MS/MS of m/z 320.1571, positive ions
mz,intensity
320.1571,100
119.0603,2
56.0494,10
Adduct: [M+H]+
Formula: C17H19F2N3O
Smiles: O=C(C1CCC(F)(F)CC1)N1CC(n2cnc3ccccc32)C1
Instrument: Orbitrap ID-X
Collision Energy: NCE 20
